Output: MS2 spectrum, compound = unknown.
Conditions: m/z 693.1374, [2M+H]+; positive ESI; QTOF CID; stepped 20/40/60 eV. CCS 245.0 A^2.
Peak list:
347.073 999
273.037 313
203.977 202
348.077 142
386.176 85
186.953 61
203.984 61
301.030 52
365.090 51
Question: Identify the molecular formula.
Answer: C13H18N2O5S2
Question: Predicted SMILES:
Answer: CCOC(=O)C1CCCN1C(=O)c1sc(S(N)(=O)=O)cc1C
